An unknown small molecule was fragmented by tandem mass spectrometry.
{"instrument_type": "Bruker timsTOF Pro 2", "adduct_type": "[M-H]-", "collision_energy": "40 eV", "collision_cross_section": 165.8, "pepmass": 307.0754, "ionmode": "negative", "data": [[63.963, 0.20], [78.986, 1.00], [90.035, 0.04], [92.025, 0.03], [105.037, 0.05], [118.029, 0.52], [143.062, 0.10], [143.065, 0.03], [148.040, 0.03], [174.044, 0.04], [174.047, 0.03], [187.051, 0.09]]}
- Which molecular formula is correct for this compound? C14H16N2O4S
- Structure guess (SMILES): CS(=O)(=O)C1CCN(C(=O)Cc2noc3ccccc23)C1
